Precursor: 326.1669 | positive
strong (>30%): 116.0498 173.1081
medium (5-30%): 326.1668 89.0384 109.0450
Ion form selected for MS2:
[M+H]+
Provide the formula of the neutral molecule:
C19H20FN3O
Determine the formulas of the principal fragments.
116.0498 C8H6N+; 109.0450 C7H6F+; 89.0384 C7H5+
Functional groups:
amide, tertiary amine, nitrile, benzene ring, aryl fluoride
Assigned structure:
CCN(CC(=O)NCc1ccc(F)cc1)Cc1ccccc1C#N
Chemical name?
2-{[(2-cyanophenyl)methyl](ethyl)amino}-N-[(4-fluorophenyl)methyl]acetamide
Instrument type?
Bruker timsTOF Pro 2
Which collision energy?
20/40/60 eV combined
CCS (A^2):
177.0
